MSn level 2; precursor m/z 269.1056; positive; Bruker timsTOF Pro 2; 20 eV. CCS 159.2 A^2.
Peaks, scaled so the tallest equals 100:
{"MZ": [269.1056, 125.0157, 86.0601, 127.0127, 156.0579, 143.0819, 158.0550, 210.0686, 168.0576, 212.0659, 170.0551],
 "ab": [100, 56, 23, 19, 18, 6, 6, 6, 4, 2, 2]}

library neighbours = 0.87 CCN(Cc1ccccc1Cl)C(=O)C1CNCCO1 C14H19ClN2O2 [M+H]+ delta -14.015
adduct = [M+H]+
formula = C13H17ClN2O2
fragments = 210.0686 C11H13ClNO+; 168.0576 C9H11ClN+; 156.0579 C8H11ClN+; 143.0819 C6H11N2O2+; 125.0157 C7H6Cl+; 86.0601 C4H8NO+
groups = amide; secondary amine; benzene ring; morpholine; aryl chloride
smiles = CN(Cc1ccccc1Cl)C(=O)C1CNCCO1
